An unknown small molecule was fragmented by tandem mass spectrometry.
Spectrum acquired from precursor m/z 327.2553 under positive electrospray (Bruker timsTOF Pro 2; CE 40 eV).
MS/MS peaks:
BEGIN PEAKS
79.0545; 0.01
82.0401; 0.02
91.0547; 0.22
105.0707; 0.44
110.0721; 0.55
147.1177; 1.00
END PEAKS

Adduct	[M+H]+
Formula	C20H30N4
Smiles	CC(C)Cc1ccc(CNC(c2nnc3n2CCC3)C(C)C)cc1
